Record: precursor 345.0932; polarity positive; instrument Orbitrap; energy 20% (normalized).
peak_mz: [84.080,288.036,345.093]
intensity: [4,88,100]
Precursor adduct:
[M+H]+
Formulas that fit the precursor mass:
C15H19ClFN2O2P (+0.7 ppm), C17H17ClN4S (-0.9 ppm), C15H13FN6OS (+1.1 ppm), C12H20ClF2N2O3P (-2.6 ppm), C10H8F4N10 (-3.0 ppm); 52 CHNOPSFCl formulas within 5 ppm
Which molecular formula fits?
C17H17ClN4S
Enter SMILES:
CN1CCN(c2ncnc3scc(-c4ccccc4Cl)c23)CC1
So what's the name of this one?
5-(2-chlorophenyl)-4-(4-methylpiperazin-1-yl)thieno[2,3-d]pyrimidine
